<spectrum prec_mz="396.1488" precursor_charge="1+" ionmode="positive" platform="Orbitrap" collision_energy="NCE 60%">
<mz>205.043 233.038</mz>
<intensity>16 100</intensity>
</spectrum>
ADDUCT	[M+H]+
NEUTRAL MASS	395.1416
FORMULA	C20H21N5O2S
FRAGMENTS	233.038 C11H9N2O2S+; 205.043 C10H9N2OS+
RDBE	13
SMILES	Cc1c(C(=O)N2CCN(c3ccccn3)CC2)sc2nc3n(c(=O)c12)CCC3
NAME	3-METHYL-2-{[4-(2-PYRIDYL)PIPERAZINO]CARBONYL}-7,8-DIHYDROPYRROLO[1,2-A]THIENO[2,3-D]PYRIMIDIN-4(6H)-ONE
